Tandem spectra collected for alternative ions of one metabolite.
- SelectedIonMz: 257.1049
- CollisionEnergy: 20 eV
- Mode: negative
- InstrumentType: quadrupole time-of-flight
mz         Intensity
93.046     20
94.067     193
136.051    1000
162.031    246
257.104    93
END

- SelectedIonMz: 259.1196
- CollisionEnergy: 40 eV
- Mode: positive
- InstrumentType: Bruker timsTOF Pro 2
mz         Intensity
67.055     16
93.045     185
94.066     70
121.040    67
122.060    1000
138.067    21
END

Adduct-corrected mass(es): 258.1122 from 257.1049 as [M-H]-; 258.1123 from 259.1196 as [M+H]+.
Empirical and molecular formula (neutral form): C13H14N4O2. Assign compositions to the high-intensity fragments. from the [M+H]+ precursor, 122.060 C7H8NO+, 121.040 C6H5N2O+, 94.066 C6H8N+, 93.045 C5H5N2+. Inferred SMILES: Cc1cc(C(=O)Nc2cccc(C(N)=O)n2)c(C)[nH]1.
